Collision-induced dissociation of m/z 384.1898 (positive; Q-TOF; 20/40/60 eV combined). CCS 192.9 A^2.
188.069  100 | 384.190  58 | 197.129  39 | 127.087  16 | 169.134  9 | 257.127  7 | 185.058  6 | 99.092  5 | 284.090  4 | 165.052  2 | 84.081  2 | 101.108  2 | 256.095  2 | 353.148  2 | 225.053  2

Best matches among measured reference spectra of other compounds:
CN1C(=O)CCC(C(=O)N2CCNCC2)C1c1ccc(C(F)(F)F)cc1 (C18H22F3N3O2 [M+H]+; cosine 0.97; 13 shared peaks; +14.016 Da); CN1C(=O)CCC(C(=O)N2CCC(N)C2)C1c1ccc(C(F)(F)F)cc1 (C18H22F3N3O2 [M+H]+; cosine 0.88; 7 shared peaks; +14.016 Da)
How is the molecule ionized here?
[M+H]+
Which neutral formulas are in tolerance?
C15H30ClN3O6 (+0.5 ppm), C19H24F3N3O2 (+1.2 ppm), C17H29N5OS2 (+3.1 ppm), C22H23F2N3O (+4.2 ppm), C19H30ClN3OS (+7.1 ppm); 69 CHNOPSFCl formulas within 10 ppm
Top-ranked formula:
C19H24F3N3O2
Key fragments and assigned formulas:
284.090 C14H13F3NO2+; 257.127 C13H16F3N2+; 197.129 C10H17N2O2+; 188.069 C9H9F3N+; 185.058 C10H8F3+; 169.134 C9H17N2O+; 127.087 C6H11N2O+; 99.092 C5H11N2+
Signature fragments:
84.081 = tetrahydropyridinium (piperidine type)
Elucidated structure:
CC1CN(C(=O)C2CCC(=O)N(C)C2c2ccc(C(F)(F)F)cc2)CCN1
